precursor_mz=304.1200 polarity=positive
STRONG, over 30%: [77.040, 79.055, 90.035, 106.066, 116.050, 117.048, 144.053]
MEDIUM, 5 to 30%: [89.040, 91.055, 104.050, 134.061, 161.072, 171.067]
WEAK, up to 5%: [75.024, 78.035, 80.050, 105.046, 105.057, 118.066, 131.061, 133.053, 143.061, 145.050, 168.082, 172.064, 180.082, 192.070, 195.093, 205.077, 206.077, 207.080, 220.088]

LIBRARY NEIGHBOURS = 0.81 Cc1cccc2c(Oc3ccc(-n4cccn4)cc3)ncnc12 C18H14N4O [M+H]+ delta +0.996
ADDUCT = [M+H]+
CANDIDATE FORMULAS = C17H13N5O (+2.4 ppm), C11H15F2N5O3 (-5.2 ppm), C13H19ClFN3O2 (-7.5 ppm), C8H16F3N5O4 (-9.0 ppm); 35 CHNOPSFCl formulas within 10 ppm
FORMULA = C17H13N5O
GROUPS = benzene ring; pyrimidine
SMILES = Cc1ccc2ncnc(Oc3ccc(-n4cncn4)cc3)c2c1
INSTRUMENT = Bruker timsTOF Pro 2
COLLISION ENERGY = 60 eV
CCS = 177.9
